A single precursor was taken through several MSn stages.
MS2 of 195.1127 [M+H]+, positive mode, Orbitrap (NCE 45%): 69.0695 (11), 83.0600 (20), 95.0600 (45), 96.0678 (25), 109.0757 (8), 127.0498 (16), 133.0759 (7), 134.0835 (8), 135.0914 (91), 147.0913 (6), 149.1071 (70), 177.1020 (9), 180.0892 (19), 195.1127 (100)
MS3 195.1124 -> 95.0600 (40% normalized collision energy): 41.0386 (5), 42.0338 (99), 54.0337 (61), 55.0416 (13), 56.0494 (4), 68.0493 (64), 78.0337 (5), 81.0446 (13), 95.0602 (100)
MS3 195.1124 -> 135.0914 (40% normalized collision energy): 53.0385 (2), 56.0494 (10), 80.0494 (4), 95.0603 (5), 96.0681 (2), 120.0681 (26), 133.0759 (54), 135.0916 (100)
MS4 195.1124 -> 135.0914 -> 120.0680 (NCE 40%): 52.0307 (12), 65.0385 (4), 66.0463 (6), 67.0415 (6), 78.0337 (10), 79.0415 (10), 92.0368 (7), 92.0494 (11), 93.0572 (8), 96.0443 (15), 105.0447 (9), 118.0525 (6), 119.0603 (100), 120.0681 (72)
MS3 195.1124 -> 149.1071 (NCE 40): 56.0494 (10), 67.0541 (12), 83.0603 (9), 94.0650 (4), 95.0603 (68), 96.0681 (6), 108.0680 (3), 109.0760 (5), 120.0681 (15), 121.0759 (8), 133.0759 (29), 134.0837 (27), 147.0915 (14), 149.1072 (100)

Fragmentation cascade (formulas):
C10H15N2O2+ -(C5H8O2)-> C5H7N2+
C10H15N2O2+ -(C2H4O2)-> C8H11N2+ -(CH3)-> C7H8N2+
C10H15N2O2+ -(CH2O2)-> C9H13N2+
Neutral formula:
C10H14N2O2
Structure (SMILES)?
Cc1cn2c(n1)C(C)CC(C(=O)O)C2
